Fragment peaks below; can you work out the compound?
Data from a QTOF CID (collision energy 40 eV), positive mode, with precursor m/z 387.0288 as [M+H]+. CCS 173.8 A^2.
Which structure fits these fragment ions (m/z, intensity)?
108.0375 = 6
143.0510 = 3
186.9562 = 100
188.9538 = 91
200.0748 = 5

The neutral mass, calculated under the [M+H]+ assumption, is 387.0288 - 1.0073 = 386.0215 Da.
The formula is C14H16BrFN4OS (+0.8 ppm, RDBE 8).
Identify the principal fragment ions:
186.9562 C7H5BrF+, loss of C7H12N4OS
108.0375 C7H5F+, loss of C7H12BrN4OS
Suggested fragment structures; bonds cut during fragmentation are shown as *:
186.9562 *Cc1ccc(F)cc1Br
108.0375 *Cc1ccc(F)cc1*
Conclusion: 4-(5-{[(2-bromo-4-fluorophenyl)methyl]sulfanyl}-4-methyl-4H-1,2,4-triazol-3-yl)morpholine, C14H16BrFN4OS, Cn1c(SCc2ccc(F)cc2Br)nnc1N1CCOCC1.
